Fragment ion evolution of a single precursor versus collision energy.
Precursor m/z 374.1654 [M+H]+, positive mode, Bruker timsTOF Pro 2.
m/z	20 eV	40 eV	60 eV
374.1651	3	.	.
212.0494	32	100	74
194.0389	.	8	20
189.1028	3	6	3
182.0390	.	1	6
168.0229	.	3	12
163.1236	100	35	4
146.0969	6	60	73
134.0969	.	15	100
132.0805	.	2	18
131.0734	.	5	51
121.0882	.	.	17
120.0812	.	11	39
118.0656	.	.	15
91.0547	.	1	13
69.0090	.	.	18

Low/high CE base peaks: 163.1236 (C10H15N2+) / 134.0969 (C9H12N+).
Annotate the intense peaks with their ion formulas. 194.0389 C8H8N3OS+; 168.0229 C6H6N3OS+; 163.1236 C10H15N2+; 146.0969 C10H12N+; 134.0969 C9H12N+; 131.0734 C9H9N+; 120.0812 C8H10N+; 118.0656 C8H8N+
What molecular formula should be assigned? C18H23N5O2S
Structure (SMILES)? CN1CCN(C(=O)Nc2nnc(C3CCOCC3)s2)Cc2ccccc21
